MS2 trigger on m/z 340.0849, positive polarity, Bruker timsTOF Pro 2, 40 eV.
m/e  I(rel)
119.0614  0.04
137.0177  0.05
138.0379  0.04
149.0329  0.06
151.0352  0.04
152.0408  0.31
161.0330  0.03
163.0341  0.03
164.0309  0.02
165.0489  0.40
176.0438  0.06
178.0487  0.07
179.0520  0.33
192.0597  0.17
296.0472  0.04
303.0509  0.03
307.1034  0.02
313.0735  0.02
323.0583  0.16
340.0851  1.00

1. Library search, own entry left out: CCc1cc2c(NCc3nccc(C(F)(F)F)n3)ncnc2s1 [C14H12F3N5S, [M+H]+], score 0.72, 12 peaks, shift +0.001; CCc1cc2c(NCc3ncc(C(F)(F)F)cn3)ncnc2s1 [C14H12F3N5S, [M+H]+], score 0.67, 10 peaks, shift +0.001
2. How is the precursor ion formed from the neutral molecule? [M+H]+
3. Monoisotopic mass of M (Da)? 339.0766
4. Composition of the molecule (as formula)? C14H12F3N5S
5. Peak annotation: 323.0583 C14H10F3N4S+; 192.0597 C9H10N3S+; 176.0438 C6H5F3N3+; 165.0489 C8H9N2S+; 161.0330 C6H4F3N2+; 149.0329 C5H4F3N2+
6. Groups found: thiophene; pyrimidine; trifluoromethyl
7. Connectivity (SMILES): Cc1sc2ncnc(NCc3nccc(C(F)(F)F)n3)c2c1C
